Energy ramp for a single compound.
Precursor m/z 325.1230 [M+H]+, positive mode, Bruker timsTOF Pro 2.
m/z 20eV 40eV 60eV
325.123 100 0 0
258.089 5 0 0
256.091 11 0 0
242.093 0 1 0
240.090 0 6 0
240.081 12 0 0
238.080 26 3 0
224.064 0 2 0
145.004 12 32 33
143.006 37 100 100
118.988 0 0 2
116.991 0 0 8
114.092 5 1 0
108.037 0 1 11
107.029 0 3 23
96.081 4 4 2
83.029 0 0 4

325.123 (C15H19ClFN4O+) is most intense at low collision energy but is overtaken by 143.006 (C7H5ClF+) at high collision energy.
FRAGMENTS	256.091 C13H16ClFNO+, 238.080 C13H14ClFN+, 143.006 C7H5ClF+, 108.037 C7H5F+, 107.029 C7H4F+
FORMULA	C15H18ClFN4O
SMILES	OC1(Cn2ccnn2)CCCN(Cc2ccc(Cl)c(F)c2)C1
